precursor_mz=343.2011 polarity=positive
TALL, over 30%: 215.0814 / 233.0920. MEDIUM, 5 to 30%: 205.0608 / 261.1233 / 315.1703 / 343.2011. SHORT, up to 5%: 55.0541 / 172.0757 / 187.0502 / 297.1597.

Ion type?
[M+H]+
Neutral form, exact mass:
342.1943
Formula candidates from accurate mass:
C10H24F2N8O3 (-0.3 ppm), C16H30F3O2P (+0.8 ppm), C20H26N2O3 (-1.5 ppm); 20 CHNOPSFCl formulas within 5 ppm
What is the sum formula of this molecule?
C20H26N2O3
Can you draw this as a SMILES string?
CCOC(=O)c1cnc2ccc(OCC)cc2c1NC1CCCCC1
Which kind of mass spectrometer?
Orbitrap ID-X
Which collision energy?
NCE 45
